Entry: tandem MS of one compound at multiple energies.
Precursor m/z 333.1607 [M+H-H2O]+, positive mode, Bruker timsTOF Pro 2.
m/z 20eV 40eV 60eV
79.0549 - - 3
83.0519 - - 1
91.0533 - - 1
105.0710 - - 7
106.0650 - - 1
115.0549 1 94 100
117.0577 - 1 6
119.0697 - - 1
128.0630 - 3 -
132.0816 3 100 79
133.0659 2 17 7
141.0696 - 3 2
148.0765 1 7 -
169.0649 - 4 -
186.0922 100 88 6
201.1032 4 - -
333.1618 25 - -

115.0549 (C9H7+) becomes the base peak at high energy, while 186.0922 (C12H12NO+) holds that role at low energy.
{"fragments": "186.0922 C12H12NO+; 133.0659 C9H9O+; 132.0816 C9H10N+; 115.0549 C9H7+", "formula": "C21H22N2O3", "smiles": "O=C(CCN1C(=O)CCc2ccccc21)NC1c2ccccc2CC1O"}
